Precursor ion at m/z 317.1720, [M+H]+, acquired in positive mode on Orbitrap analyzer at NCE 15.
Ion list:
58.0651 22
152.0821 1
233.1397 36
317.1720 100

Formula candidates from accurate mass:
C15H20N6O2 (-0.2 ppm), C9H26Cl2N8 (-3.2 ppm), C12H21FN6O3 (-3.8 ppm), C14H24N2O6 (+4.1 ppm); 15 CHNOPSFCl formulas within 5 ppm
From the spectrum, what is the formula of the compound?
C15H20N6O2
Main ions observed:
233.1397 C12H17N4O+; 58.0651 C3H8N+
Ring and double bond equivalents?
9
Translate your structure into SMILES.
COc1ccnc(N2CC3CN(Cc4nc(C)no4)CC3C2)n1
